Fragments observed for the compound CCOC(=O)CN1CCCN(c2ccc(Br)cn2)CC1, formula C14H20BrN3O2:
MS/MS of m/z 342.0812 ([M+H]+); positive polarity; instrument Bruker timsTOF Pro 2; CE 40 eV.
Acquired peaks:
tall, 30-100%: 184.971 [C6H6BrN2+],213.003 [C8H10BrN2+] | medium, 5-30%: 144.102 [C7H14NO2+],225.003 [C9H10BrN2+],116.071 [C5H10NO2+],198.987 [C7H8BrN2+],72.082 [C4H10N+],88.077 [C4H10NO+],142.086 [C7H12NO2+],155.944 [C5H3BrN+] | short, 0-5%: 210.987 [C8H8BrN2+],171.972,201.003 [C7H10BrN2+],172.971 [C5H6BrN2+]
